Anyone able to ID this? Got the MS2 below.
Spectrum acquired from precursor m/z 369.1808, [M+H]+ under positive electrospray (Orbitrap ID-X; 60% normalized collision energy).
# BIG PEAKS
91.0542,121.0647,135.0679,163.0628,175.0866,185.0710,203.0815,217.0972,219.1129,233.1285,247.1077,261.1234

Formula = C21H24N2O4
Smiles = COc1cc(NC(=O)COc2cccc(C)c2)ccc1N1CCCCC1=O
